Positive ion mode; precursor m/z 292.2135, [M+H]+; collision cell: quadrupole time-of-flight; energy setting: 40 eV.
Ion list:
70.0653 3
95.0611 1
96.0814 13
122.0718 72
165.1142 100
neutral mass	291.2059
formula	C15H25N5O
rdbe	6
groups	amide; tertiary amine; piperidine
smiles	CC1CCCCN1C(=O)CN1CCC(c2nnc[nH]2)CC1
